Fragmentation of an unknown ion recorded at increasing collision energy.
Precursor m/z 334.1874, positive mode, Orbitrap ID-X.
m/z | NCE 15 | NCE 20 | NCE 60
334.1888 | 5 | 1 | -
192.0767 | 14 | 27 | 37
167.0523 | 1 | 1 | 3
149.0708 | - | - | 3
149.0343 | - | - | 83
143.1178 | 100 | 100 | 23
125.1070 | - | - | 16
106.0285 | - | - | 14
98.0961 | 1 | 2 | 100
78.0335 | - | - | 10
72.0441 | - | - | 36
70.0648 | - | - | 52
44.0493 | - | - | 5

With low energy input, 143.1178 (C7H15N2O+) is the prominent product ion; with high energy input, 98.0961 (C6H12N+) is.
Ionized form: [M+H]+. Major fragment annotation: 192.0767 C9H10N3O2+; 149.0343 C7H5N2O2+; 143.1178 C7H15N2O+; 125.1070 C7H13N2+; 106.0285 C6H4NO+; 98.0961 C6H12N+; 78.0335 C5H4N+; 72.0441 C3H6NO+. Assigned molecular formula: C16H23N5O3. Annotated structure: O=C(c1ccc(NC(=O)NC2CCCN(CC)C2=O)nc1)N(C)C. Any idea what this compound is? 6-{[(1-ethyl-2-oxopiperidin-3-yl)carbamoyl]amino}-N,N-dimethylpyridine-3-carboxamide.
